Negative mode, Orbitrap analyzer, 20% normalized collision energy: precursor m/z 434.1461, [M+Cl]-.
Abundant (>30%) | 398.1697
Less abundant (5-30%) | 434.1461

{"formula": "C19H24F3N3O3", "smiles": "c1cccc(C2CN(CC(F)(F)F)CC2NC(=O)C2CC(O)CN2C(C)=O)c1"}
